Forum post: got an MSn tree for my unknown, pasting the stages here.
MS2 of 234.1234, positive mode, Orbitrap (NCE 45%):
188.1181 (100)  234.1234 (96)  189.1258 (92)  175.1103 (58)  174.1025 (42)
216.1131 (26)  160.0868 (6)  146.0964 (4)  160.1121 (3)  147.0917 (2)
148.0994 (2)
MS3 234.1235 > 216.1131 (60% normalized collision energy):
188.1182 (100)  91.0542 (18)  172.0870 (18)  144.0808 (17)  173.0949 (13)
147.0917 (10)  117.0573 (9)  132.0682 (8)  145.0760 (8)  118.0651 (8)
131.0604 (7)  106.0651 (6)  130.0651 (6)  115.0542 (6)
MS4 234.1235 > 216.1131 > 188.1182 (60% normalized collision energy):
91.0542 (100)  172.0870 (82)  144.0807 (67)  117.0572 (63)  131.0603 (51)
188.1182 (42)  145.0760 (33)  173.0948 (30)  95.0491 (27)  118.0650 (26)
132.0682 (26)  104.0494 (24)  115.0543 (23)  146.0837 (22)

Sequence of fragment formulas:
C12H16N3O2+ -(H2O)-> C12H14N3O+ -(CO)-> C11H14N3+
ADDUCT	[M+H]+
FORMULA	C12H15N3O2
SMILES	Cc1nc2c(c(C)nn2C)c(C)c1CC(=O)O
